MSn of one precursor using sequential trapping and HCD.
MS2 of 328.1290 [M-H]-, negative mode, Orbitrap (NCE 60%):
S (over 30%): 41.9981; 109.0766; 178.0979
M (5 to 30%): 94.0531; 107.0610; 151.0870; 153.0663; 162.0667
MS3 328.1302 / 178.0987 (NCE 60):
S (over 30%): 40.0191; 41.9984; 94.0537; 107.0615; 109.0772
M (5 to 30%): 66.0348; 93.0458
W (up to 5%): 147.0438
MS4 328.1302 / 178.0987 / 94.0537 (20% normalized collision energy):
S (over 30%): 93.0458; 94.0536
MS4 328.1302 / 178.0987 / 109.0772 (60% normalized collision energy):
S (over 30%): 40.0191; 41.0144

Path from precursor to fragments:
C17H18N3O4-, minus C8H6O3 gives C9H12N3O-, minus C4H6NO gives C5H6N2-
C17H18N3O4-, minus C8H6O3 gives C9H12N3O-, minus C3H3NO gives C6H9N2-
Assigned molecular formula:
C17H19N3O4
Structure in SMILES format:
Cc1nn(C)c(C)c1C(=O)N1CCOc2ccccc2C1C(=O)O
